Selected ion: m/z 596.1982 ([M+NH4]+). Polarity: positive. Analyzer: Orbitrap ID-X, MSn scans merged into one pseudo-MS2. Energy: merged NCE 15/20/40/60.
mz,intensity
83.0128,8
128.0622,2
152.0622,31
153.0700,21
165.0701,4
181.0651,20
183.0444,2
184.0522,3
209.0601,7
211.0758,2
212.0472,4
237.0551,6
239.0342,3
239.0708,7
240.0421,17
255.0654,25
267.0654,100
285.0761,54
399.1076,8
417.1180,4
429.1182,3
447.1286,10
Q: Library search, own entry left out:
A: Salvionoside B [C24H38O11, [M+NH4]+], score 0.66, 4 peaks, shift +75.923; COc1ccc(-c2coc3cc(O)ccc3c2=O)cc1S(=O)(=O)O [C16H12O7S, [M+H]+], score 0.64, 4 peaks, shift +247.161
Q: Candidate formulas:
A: C24H31ClN8O3S2 (-0.9 ppm), C27H30O14 (+1.4 ppm), C23H33F6N2O2PS2 (+3.2 ppm); 404 CHNOPSFCl formulas within 5 ppm
Q: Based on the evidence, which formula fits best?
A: C27H30O14
Q: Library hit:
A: damnacanthol-3-O-beta-primeveroside
Q: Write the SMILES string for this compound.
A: COc1c(CO)c(OC2OC(COC3OCC(O)C(O)C3O)C(O)C(O)C2O)cc2c1C(=O)c1ccccc1C2=O
Q: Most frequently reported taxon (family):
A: Rubiaceae
